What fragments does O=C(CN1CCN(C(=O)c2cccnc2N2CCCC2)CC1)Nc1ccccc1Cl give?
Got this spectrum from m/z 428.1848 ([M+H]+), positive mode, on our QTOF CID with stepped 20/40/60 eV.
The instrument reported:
strong (>30%): 157.077 175.087
medium (5-30%): 130.066 156.069 428.186
weak (<5%): 147.056
